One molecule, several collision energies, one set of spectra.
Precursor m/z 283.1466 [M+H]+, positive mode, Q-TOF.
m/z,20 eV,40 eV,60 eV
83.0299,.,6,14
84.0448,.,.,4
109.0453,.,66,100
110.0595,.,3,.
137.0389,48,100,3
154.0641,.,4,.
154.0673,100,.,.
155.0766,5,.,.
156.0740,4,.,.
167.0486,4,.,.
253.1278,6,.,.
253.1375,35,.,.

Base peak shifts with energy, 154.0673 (C8H9FNO+) first, then 109.0453 (C7H6F+) at the top of the ramp.
{"fragments": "253.1375 C13H18FN2O2+; 154.0673 C8H9FNO+; 109.0453 C7H6F+; 83.0299 C5H4F+", "formula": "C14H19FN2O3", "smiles": "c1c(F)cc(CNC(=O)NCC(C)C)c2c1COCO2", "name": "1-[(6-fluoro-2,4-dihydro-1,3-benzodioxin-8-yl)methyl]-3-(2-methylpropyl)urea"}
